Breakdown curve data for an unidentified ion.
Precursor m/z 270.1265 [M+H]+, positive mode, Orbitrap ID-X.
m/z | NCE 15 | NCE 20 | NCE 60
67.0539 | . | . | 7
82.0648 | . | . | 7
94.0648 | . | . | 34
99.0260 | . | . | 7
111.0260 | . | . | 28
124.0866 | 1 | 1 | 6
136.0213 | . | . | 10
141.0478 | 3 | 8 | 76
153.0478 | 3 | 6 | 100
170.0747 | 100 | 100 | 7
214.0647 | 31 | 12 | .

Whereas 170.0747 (C7H12N3S+) is the most intense fragment under gentle conditions, 153.0478 (C7H9N2S+) prevails under harsh ones.
FRAGMENTS	214.0647 C8H12N3O2S+, 170.0747 C7H12N3S+, 153.0478 C7H9N2S+, 141.0478 C6H9N2S+, 94.0648 C6H8N+
FORMULA	C12H19N3O2S
SMILES	CC(C)(C)OC(=O)N1CCCC1c1csc(N)n1
